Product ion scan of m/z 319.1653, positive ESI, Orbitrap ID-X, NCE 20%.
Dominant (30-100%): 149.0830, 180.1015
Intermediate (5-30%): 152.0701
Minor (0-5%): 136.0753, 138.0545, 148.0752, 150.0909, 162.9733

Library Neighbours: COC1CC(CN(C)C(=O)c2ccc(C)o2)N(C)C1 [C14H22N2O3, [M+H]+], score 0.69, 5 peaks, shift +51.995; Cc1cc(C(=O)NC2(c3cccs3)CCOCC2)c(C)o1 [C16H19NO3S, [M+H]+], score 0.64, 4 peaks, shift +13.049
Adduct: [M+H]+
Neutral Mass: 318.1580
Candidate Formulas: C17H22N2O4 (+0.2 ppm), C17H28ClFS (-1.3 ppm), C11H23N6O3P (+3.5 ppm), C20H21F3 (-4.8 ppm); 18 CHNOPSFCl formulas within 5 ppm
Formula: C17H22N2O4
Fragments: 180.1015 C10H14NO2+; 152.0701 C8H10NO2+; 149.0830 C9H11NO+; 148.0752 C9H10NO+
Groups: methoxy, aniline nitrogen, benzene ring
Smiles: COc1cc(N)ccc1OCCCOc1ccc(N)cc1OC
